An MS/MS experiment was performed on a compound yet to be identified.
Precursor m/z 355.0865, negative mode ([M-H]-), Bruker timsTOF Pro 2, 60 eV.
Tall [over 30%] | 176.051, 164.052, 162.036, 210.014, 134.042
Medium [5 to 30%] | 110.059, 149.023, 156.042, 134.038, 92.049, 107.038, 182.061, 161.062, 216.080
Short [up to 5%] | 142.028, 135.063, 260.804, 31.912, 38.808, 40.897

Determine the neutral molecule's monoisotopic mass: 356.0939
Precursor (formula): C16H17ClFN2O4-
Determine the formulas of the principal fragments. 176.051 C10H7FNO-, 164.052 C9H7FNO-, 162.036 C9H5FNO-
Fragment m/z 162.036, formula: C9H5FNO-
Neutral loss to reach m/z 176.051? C6H10ClNO3
Deduce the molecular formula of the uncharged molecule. C16H18ClFN2O4
How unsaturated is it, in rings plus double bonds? 8
Which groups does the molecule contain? carboxylic acid; amide; benzene ring; piperidine; aryl fluoride; aryl chloride
Q: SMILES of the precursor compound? CNC(=O)C1CCC(C(=O)O)N(C(=O)c2cc(C)c(F)cc2Cl)C1
